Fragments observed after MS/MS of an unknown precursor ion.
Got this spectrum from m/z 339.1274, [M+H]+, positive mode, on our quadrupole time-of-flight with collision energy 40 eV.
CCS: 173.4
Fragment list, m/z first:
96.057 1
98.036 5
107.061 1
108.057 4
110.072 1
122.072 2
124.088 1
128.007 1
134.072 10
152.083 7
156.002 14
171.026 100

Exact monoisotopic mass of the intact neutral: 338.1190. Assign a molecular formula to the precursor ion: C15H17F2N4O3+. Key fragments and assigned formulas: 171.026 C8H5F2O2+. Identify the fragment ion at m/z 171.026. C8H5F2O2+. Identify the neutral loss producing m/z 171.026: C7H12N4O. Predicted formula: C15H16F2N4O3. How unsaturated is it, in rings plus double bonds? 9. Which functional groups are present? amide, methoxy, benzene ring, aryl fluoride. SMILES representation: COc1c(F)ccc(F)c1C(=O)NCC1CCC(c2ncn[nH]2)O1.
